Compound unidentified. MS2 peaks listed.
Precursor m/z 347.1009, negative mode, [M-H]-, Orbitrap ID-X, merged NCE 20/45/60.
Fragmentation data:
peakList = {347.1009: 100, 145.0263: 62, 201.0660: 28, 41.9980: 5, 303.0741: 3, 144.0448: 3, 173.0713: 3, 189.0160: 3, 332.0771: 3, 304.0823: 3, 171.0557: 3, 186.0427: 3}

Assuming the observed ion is [M-H]-, M is 347.1009 + 1.0073 = 348.1082 Da.
Elemental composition C18H15F3N2O2 (-1.1 ppm, RDBE 11), picked from 49 formulas within 5 ppm.
Explaining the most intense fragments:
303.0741 C16H10F3N2O-, loss of C2H4O
201.0660 C11H9N2O2-, loss of C7H5F3
173.0713 C10H9N2O-, loss of C8H5F3O
145.0263 C7H4F3-, loss of C11H10N2O2
144.0448 C9H6NO-, loss of C9H8F3NO
41.9980 CNO-, loss of C17H14F3NO; cyanate
Matched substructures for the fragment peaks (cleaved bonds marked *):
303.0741 *Cc1cc(NC(=O)c2ccc(C(F)(F)F)cc2)ccc1N(*)C
201.0660 *C(=O)Nc1ccc2c(c1)CCC(=O)N2C
173.0713 *Nc1ccc2c(c1)CCC(=O)N2C
145.0263 *c1ccc(C(F)(F)F)cc1
Compound: N-(1-methyl-2-oxo-1,2,3,4-tetrahydroquinolin-6-yl)-4-(trifluoromethyl)benzamide. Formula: C18H15F3N2O2. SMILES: CN1C(=O)CCc2cc(NC(=O)c3ccc(C(F)(F)F)cc3)ccc21.
